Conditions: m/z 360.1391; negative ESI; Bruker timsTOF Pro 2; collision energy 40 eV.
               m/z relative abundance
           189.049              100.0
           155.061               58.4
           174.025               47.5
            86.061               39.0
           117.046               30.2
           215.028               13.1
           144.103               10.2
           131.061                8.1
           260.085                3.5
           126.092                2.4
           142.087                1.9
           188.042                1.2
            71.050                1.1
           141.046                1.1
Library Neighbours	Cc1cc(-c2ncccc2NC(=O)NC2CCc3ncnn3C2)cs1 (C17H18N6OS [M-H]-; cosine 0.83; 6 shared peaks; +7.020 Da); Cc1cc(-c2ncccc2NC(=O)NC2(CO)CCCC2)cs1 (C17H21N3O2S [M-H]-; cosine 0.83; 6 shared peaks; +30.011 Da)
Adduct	[M-H]-
Formula	C18H23N3O3S
Fragments	260.085 C13H14N3OS-, 215.028 C11H7N2OS-, 189.049 C10H9N2S-, 144.103 C7H14NO2-, 131.061 C8H7N2-, 86.061 C4H8NO-
Groups	alcohol; urea; pyridine; thiophene
Smiles	Cc1cc(-c2ncccc2NC(=O)N(C)CC2(O)CCOCC2)cs1
